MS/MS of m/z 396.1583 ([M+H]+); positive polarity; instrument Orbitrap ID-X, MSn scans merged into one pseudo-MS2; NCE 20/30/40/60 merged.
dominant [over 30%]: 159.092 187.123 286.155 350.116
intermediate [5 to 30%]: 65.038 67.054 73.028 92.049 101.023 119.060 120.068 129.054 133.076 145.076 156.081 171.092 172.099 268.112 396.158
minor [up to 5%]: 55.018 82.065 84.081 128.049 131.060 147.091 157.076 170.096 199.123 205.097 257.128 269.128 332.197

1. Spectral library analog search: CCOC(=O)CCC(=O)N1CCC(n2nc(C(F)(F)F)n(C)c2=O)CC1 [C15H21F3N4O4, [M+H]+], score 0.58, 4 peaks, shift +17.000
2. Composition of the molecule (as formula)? C18H25N3O5S
3. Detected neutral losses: C2H6O (ethanol) to 350.116
4. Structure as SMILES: C1CC(N2c3ccccc3N(C)S2(=O)=O)CCN1C(=O)CCC(=O)OCC
